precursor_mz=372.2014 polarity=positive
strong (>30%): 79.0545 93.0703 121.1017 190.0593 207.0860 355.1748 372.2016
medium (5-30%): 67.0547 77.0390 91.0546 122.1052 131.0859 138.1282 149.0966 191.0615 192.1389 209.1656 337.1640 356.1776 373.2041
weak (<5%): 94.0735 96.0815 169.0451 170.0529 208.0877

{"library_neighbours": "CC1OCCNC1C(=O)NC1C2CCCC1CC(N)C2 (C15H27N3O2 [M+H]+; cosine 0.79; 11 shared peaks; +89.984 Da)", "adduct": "[M+H]+", "neutral_mass": "371.1933", "candidate_formulas": "C18H29NO7 (-0.8 ppm), C13H30ClN5O5 (+1.6 ppm), C17H24F3N5O (+2.2 ppm), C16H32ClF2N3S (-8.7 ppm), C15H33NO7S (-9.8 ppm); 48 CHNOPSFCl formulas within 10 ppm", "formula": "C17H24F3N5O", "rdbe": "7", "smiles": "NC1C2CCCC1CC(C(=O)NCCNc1nccc(C(F)(F)F)n1)C2", "name": "9-amino-N-(2-{[4-(trifluoromethyl)pyrimidin-2-yl]amino}ethyl)bicyclo[3.3.1]nonane-3-carboxamide", "instrument": "Bruker timsTOF Pro 2", "collision_energy": "stepped 20/40/60 eV", "ccs": "192.5"}
